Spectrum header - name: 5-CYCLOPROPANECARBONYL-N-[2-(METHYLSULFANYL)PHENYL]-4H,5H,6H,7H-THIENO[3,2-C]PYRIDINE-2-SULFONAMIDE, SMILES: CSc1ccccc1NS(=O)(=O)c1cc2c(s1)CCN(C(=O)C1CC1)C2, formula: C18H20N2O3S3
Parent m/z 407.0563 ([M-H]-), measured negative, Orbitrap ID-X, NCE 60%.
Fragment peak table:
[310.0025:0.052] = C13H12NO2S3-|[259.0358:1.000]|[232.0249:0.077] = C12H10NS2-|[231.0170:0.056]|[230.0093:0.050] = C12H8NS2-|[225.0481:0.068]|[134.0062:0.201]|[109.0110:0.025] = C6H5S-|[84.0448:0.031]|[69.9876:0.049]
